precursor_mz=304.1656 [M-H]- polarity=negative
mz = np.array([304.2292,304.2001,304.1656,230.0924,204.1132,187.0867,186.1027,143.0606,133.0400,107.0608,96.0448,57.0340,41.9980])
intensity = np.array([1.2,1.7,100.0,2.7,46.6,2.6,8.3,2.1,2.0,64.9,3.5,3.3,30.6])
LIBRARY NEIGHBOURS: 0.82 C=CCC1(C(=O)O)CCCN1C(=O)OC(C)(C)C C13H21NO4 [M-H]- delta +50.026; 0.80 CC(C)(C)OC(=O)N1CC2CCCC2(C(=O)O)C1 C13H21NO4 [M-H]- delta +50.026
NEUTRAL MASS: 305.1739
CANDIDATE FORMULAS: C11H24ClN7O (-0.7 ppm), C9H20FN9O2 (+1.6 ppm), C16H26ClF2N (+2.3 ppm), C16H23N3O3 (-3.5 ppm); 8 CHNOPSFCl formulas within 5 ppm
FORMULA: C16H23N3O3
PRECURSOR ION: C16H22N3O3-
FRAGMENTS: 204.1132 C11H14N3O-, 186.1027 C11H12N3-, 107.0608 C6H7N2-, 96.0448 C5H6NO-, 57.0340 C3H5O-, 41.9980 CNO-
SMILES: CC(C)(C)OC(=O)N1CCC(C(=O)Nc2ccccc2N)C1
INSTRUMENT: Orbitrap ID-X
COLLISION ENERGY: merged NCE 20/30/45/60
